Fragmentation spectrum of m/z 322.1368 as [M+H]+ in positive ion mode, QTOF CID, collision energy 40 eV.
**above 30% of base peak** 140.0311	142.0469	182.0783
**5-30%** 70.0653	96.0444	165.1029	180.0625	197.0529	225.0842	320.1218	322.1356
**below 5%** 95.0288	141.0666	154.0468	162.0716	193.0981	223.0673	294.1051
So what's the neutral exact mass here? 321.1289. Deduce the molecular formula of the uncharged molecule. C16H17F2N3O2. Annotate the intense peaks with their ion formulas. 225.0842 C11H11F2N2O+; 182.0783 C10H10F2N+; 142.0469 C7H6F2N+; 140.0311 C7H4F2N+; 70.0653 C4H8N+. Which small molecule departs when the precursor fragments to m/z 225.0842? C5H7NO. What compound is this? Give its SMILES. O=C1C2CCCN2C(=O)N1C1CCN(c2c(F)cccc2F)C1.
